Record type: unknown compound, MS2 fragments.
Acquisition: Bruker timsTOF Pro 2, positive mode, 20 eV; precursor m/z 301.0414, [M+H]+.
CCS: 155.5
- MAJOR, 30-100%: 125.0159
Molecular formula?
C12H13ClN2O3S
Translate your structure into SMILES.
c1(COC)noc(CS(=O)Cc2ccccc2Cl)n1
